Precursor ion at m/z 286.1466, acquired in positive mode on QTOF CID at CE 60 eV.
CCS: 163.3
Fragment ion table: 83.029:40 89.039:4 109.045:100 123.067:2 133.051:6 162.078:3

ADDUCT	[M+H]+
NEUTRAL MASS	285.1390
FORMULA	C15H16FN5
FRAGMENTS	162.078 C7H8N5+, 133.051 C6H5N4+, 109.045 C7H6F+, 89.039 C7H5+
SMILES	C(C)N(Cc1cccc(F)c1)c1ncnc2c1cnn2C
